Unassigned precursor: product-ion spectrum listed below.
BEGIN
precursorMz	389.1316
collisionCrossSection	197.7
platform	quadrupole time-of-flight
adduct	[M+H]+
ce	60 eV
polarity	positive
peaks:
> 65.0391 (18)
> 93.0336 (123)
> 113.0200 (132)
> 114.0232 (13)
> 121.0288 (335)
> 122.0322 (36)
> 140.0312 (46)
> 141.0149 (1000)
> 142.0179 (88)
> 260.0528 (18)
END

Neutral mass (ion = [M+H]+): 389.1316 - 1.0073 = 388.1243 Da.
Taking C20H18F2N2O4 from the 148 candidates at 10 ppm (+2.2 ppm error, RDBE 12).
My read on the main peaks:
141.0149 C7H3F2O+, loss of C13H16N2O3
140.0312 C7H4F2N+, loss of C13H15NO4
121.0288 C7H5O2+, loss of C13H14F2N2O2
113.0200 C6H3F2+, loss of C14H16N2O4
93.0336 C6H5O+, loss of C14H14F2N2O3
These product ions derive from O=C(Nc1ccc(C(=O)N2CCC(C(=O)O)CC2)cc1)c1cc(F)ccc1F, molecular formula C20H18F2N2O4.
